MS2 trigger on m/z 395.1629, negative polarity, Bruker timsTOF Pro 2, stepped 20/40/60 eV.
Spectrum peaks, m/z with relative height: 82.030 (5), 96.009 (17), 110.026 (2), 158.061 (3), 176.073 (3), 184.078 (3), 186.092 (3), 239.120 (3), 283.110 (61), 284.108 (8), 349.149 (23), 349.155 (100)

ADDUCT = [M+HCOO]-
FORMULA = C21H22N2O3
SMILES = C(=O)(CN1C(=O)C2C3C=CC(C3)C2C1=O)Nc1cccc2c1CCCC2
